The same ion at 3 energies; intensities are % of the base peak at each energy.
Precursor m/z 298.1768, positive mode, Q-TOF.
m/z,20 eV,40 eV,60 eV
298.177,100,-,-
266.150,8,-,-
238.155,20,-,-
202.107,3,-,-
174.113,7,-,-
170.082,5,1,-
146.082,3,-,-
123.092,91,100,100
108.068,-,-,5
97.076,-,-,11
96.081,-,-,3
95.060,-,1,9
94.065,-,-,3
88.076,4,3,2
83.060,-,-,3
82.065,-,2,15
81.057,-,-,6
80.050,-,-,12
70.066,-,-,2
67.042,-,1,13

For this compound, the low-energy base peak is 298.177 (C14H24N3O4+) and the high-energy base peak is 123.092 (C7H11N2+).
Which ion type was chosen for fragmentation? [M+H]+
Assigned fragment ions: 238.155 C12H20N3O2+; 123.092 C7H11N2+; 97.076 C5H9N2+; 82.065 C5H8N+; 80.050 C5H6N+; 67.042 C4H5N+
Suggest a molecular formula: C14H23N3O4
Any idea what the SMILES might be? COCCN(CC(=O)OC)C(=O)C(C)n1nc(C)cc1C
